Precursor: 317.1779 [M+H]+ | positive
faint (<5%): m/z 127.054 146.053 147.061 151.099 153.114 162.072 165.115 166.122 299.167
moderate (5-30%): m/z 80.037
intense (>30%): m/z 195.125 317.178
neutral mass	316.1699
formula	C17H21FN4O
fragments	299.167 C17H20FN4+; 195.125 C9H15N4O+; 147.061 C10H8F+
smiles	CCc1nnc(N2CC(O)CC2c2cccc(F)c2)nc1CC
instrument	Bruker timsTOF Pro 2
collision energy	stepped 20/40/60 eV
ccs	174.6
